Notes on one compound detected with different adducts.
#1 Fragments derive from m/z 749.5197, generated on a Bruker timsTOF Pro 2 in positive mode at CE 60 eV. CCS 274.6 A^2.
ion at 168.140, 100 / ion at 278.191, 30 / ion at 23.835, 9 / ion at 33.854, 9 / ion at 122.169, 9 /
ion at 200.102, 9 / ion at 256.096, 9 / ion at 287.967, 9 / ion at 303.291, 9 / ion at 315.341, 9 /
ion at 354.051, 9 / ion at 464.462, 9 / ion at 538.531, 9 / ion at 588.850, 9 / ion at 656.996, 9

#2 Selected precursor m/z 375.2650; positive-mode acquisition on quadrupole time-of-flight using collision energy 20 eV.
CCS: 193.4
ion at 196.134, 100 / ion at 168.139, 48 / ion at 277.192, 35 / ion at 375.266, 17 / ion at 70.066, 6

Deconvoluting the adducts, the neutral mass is 374.2562 from 749.5197 as [2M+H]+, 374.2577 from 375.2650 as [M+H]+.
Q: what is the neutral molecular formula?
C22H34N2O3
What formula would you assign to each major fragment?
from the [M+H]+ precursor, 277.192 C16H25N2O2+, 196.134 C11H18NO2+, 168.139 C10H18NO+, 70.066 C4H8N+
Report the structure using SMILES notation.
COc1ccc(C(C)(C)CNC(=O)C2CCCN2C(=O)CC(C)(C)C)cc1
Chemical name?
1-(3,3-dimethylbutanoyl)-N-[2-(4-methoxyphenyl)-2-methylpropyl]pyrrolidine-2-carboxamide
